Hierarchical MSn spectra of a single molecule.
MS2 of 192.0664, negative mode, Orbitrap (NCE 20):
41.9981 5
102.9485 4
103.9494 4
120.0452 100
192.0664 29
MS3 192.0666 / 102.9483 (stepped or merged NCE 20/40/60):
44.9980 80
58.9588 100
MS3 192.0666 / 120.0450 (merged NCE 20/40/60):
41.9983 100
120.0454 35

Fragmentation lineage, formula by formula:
C10H10NO3-, minus C3H4O2 gives C7H6NO-
Q: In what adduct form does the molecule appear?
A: [M-H]-
Q: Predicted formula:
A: C10H11NO3
Q: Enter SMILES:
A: O=C(O)CCNC(=O)c1ccccc1
Q: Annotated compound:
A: Betamipron
